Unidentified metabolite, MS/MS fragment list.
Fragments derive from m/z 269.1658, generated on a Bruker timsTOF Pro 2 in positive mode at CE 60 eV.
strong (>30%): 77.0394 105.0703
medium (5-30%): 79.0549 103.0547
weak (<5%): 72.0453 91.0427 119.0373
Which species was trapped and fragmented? [M+H]+. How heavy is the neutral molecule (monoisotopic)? 268.1576. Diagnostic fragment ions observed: 77.0394 = phenyl. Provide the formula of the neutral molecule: C17H20N2O. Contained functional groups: amide; aniline nitrogen; benzene ring. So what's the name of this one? N,N-dimethyl-4-{[(3-methylphenyl)methyl]amino}benzamide. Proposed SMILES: Cc1cccc(CNc2ccc(C(=O)N(C)C)cc2)c1.
